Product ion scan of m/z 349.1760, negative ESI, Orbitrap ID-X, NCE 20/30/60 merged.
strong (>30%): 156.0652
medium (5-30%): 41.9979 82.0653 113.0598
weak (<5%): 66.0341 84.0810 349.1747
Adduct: [M-H]-
Candidate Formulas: C11H23FN8O4 (+1.8 ppm), C18H29ClF2O2 (+2.5 ppm), C9H25F3N8OS (+2.5 ppm), C18H26N2O5 (-2.6 ppm), C17H29F2O3P (+3.0 ppm); 18 CHNOPSFCl formulas within 5 ppm
Formula: C18H26N2O5
Class: Organic acids and derivatives / Carboxylic acids and derivatives
Smiles: COc1cc2c(cc1OC)CN(C(=O)NC(CC(C)C)C(=O)O)CC2
Name: N-[(6,7-dimethoxy-3,4-dihydroisoquinolin-2(1H)-yl)carbonyl]-L-leucine
